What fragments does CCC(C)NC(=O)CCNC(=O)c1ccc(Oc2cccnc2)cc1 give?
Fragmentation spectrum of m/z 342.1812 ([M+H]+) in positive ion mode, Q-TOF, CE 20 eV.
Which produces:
abundant, 30-100%: m/z 198.0554 [C12H8NO2+], 269.0925 [C15H13N2O3+]
less abundant, 5-30%: m/z 128.1079 [C7H14NO+], 342.1821 [C19H24N3O3+]
low abundance, 0-5%: m/z 227.0822 [C13H11N2O2+], 268.1084 [C15H14N3O2+]
Ion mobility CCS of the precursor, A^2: 195.0
